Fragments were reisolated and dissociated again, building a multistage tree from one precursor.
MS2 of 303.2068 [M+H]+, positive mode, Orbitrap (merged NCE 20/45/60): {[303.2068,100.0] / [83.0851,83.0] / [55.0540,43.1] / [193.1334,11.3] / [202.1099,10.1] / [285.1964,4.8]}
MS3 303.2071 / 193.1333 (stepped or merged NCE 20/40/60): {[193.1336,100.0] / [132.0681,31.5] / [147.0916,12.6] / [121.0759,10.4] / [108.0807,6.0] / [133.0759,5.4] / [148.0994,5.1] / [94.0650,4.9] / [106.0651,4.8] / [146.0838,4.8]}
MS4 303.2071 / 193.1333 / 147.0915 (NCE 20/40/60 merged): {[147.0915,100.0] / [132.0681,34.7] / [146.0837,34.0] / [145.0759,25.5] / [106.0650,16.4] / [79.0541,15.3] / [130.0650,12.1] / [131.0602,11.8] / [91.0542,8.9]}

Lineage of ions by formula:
C18H27N2O2+, minus C7H10O gives C11H17N2O+, minus C2H6O gives C9H11N2+
- Elemental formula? C18H26N2O2
- Give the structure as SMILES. Cc1ccc(N2CCOCC2)c(NC(=O)C2CCCCC2)c1
